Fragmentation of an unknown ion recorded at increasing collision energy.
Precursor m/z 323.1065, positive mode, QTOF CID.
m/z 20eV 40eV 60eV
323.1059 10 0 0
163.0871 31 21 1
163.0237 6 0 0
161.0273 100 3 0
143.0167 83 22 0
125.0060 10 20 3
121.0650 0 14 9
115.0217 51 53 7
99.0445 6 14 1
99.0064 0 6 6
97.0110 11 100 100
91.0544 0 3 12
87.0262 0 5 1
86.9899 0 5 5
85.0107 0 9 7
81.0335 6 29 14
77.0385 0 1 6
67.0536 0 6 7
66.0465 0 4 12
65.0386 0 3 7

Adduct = [M+H]+
Fragments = 163.0871 C9H11N2O+; 121.0650 C8H9O+; 115.0217 C5H7OS+; 97.0110 C5H5S+; 91.0544 C7H7+; 66.0465 C5H6+
Formula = C15H18N2O4S
Smiles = O(C)c1cc(C)cc(-c2noc(CC3CCCS3(=O)=O)n2)c1
